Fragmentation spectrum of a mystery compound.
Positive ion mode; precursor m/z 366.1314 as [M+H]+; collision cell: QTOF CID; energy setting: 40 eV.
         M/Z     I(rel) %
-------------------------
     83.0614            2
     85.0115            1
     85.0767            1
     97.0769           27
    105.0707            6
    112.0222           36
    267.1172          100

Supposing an [M+H]+ ion, M works out to 366.1314 - 1.0073 = 365.1241 Da.
Candidates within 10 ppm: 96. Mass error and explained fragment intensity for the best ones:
C9H16F5N7O3 +1.8 ppm, 100%
C15H17F2N7S +1.9 ppm, 100%
C17H23N3O2S2 +2.6 ppm, 100%
No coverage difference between C17H23N3O2S2 and C9H16F5N7O3 was observed; formula = C17H23N3O2S2 (+2.6 ppm, RDBE 8).
Product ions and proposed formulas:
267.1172 C13H19N2O2S+, loss of C4H5NS
112.0222 C5H6NS+, loss of C12H18N2O2S
105.0707 C8H9+, loss of C9H15N3O2S2
97.0769 C5H9N2+, loss of C12H15NO2S2
Each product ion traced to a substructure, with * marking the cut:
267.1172 *CN1CCN(S(=O)(=O)c2cc(C)ccc2C)CC1
112.0222 *Cc1ncc(C)s1
105.0707 *c1cc(C)ccc1C
97.0769 *CN1CCN(*)CC1
Assigned: 1-(2,5-dimethylbenzenesulfonyl)-4-[(5-methyl-1,3-thiazol-2-yl)methyl]piperazine / C17H23N3O2S2 / Cc1ccc(C)c(S(=O)(=O)N2CCN(Cc3ncc(C)s3)CC2)c1
